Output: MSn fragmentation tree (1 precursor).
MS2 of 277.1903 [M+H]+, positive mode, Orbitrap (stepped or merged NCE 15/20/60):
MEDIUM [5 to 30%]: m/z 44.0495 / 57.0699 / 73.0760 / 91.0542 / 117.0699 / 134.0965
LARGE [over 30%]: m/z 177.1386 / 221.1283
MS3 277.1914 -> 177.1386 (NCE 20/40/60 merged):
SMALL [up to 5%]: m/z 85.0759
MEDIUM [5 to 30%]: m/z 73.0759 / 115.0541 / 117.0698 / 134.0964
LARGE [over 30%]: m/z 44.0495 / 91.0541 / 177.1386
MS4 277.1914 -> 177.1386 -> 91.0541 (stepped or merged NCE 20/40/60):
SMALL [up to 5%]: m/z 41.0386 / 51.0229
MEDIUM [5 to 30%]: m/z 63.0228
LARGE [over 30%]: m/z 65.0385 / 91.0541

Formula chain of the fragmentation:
C16H25N2O2+ -(C5H8O2)-> C11H17N2+ -(C4H10N2)-> C7H7+
{"formula": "C16H24N2O2", "smiles": "CC(C)(C)OC(=O)N1CCNCC1Cc1ccccc1", "name": "(S)-1-Boc-2-benzylpiperazine"}
